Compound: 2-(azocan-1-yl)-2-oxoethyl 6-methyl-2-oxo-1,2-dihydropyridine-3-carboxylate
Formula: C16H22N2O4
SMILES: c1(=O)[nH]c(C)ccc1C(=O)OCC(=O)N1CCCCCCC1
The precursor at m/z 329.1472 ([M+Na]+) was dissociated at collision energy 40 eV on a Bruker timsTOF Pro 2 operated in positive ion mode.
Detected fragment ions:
158.0220 (100, C7H5NNaO2+), 194.1154 (31, C9H17NNaO2+), 112.1134 (7, C7H14N+), 329.1482 (5, C16H22N2NaO4+)
CCS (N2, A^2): 260.3
